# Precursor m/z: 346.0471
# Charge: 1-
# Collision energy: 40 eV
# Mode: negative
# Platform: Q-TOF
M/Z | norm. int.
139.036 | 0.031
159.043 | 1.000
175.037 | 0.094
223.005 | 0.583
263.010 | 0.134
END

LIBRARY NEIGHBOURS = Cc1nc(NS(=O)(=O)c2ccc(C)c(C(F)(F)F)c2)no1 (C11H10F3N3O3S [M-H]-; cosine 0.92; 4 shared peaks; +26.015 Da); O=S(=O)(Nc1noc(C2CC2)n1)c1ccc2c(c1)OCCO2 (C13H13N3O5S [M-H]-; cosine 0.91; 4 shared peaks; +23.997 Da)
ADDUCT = [M-H]-
CANDIDATE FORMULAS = C13H12F3N3O3S (-2.2 ppm), C9H15ClF5NO5 (-4.4 ppm), C18H9F4NO2 (-7.4 ppm), C13H13Cl2F2N5 (+8.0 ppm), C14H10F5N3S (+8.1 ppm); 110 CHNOPSFCl formulas within 10 ppm
FORMULA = C13H12F3N3O3S
SMILES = O=S(=O)(Nc1noc(C2CC2)n1)c1ccc(CC(F)(F)F)cc1
